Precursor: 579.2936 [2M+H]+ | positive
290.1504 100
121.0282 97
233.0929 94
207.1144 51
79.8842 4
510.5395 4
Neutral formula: C15H19N3O3. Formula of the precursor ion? C30H39N6O6+. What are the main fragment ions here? 290.1504 C15H20N3O3+, 233.0929 C12H13N2O3+, 207.1144 C11H15N2O2+, 121.0282 C7H5O2+. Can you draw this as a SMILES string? O=C(NC1CC1)N1CCN(C(=O)c2cccc(O)c2)CC1. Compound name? N-cyclopropyl-4-(3-hydroxybenzoyl)piperazine-1-carboxamide. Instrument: Bruker timsTOF Pro 2. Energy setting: 40 eV. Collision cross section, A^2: 223.6.
